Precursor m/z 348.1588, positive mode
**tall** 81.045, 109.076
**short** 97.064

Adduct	[M+H]+
Neutral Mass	347.1513
Candidate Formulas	C17H22ClN5O (+0.7 ppm), C22H21NO3 (-1.8 ppm), C15H27ClN3O2P (-4.1 ppm), C13H26N5O2PS (-8.5 ppm), C13H17F4N7 (+9.7 ppm); 60 CHNOPSFCl formulas within 10 ppm
Formula	C17H22ClN5O
Smiles	CCn1cc(CN2CCCN(C(=O)c3ccc(Cl)cn3)CC2)cn1
Name	1-(5-chloropyridine-2-carbonyl)-4-[(1-ethyl-1H-pyrazol-4-yl)methyl]-1,4-diazepane
Instrument	Bruker timsTOF Pro 2
Collision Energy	60 eV
Ccs	180.3
